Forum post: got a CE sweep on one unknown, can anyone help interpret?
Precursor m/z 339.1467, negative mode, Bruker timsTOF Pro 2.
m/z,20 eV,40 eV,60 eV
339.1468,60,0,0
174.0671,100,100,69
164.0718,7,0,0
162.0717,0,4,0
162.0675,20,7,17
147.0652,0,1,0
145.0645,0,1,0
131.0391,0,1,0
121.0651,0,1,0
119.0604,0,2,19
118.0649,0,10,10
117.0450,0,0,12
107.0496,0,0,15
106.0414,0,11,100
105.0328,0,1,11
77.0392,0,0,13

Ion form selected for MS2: [M-H]-
What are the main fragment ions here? 174.0671 C9H8N3O-; 162.0675 C8H8N3O-; 118.0649 C8H8N-; 107.0496 C7H7O-; 105.0328 C7H5O-; 77.0392 C6H5-
Give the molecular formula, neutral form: C18H20N4O3
Inferred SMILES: COc1ccccc1CC(=O)NCc1c(C)nc2cc(=O)[nH]n2c1C
